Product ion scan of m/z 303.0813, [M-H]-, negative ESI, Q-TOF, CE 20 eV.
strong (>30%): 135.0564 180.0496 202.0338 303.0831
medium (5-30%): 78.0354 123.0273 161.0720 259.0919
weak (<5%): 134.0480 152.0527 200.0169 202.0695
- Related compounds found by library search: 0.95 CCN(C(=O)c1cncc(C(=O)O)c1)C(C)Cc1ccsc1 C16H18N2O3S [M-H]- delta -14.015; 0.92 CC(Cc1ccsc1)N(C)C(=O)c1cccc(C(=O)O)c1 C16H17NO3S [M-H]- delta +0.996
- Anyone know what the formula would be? C15H16N2O3S
- Name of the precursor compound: 5-{methyl[1-(thiophen-3-yl)propan-2-yl]carbamoyl}pyridine-2-carboxylic acid
- SMILES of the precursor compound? CC(Cc1ccsc1)N(C)C(=O)c1ccc(C(=O)O)nc1
